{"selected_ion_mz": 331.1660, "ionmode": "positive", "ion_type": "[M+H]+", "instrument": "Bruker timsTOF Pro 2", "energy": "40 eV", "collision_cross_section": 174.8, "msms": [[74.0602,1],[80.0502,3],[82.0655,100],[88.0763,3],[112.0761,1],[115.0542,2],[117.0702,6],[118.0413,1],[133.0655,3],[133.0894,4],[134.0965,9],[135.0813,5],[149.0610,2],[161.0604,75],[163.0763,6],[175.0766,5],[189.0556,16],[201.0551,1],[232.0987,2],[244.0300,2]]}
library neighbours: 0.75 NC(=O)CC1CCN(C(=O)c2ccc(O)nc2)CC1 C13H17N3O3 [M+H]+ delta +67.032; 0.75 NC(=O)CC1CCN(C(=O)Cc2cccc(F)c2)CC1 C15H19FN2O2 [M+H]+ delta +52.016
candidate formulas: C11H19F5N6 (-1.2 ppm), C18H22N2O4 (+2.3 ppm), C9H27N6O3PS (-4.8 ppm), C13H20F2N6O2 (-8.7 ppm); 48 CHNOPSFCl formulas within 10 ppm
formula: C18H22N2O4
smiles: COc1ccc2c(CC(=O)N3CCOC4(CCNC4)C3)coc2c1
